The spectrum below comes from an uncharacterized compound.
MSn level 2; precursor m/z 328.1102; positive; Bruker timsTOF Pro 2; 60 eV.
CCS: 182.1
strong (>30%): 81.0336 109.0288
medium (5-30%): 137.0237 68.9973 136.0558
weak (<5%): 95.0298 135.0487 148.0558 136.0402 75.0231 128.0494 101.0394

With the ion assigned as [M+H]+, the free molecule has mass 328.1102 - 1.0073 = 327.1029.
Formula: C17H14FN3O3, +3.1 ppm, RDBE 12 (one of 59 candidates at 10 ppm).
Can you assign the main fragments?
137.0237 C7H5O3+, loss of C10H10FN3
109.0288 C6H5O2+, loss of C11H10FN3O
95.0298 C6H4F+, loss of C11H11N3O3
81.0336 C5H5O+, loss of C12H10FN3O2
Note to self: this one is Cc1c(NC(=O)c2cc(O)cc(O)c2)cnn1-c1ccccc1F, C17H14FN3O3.
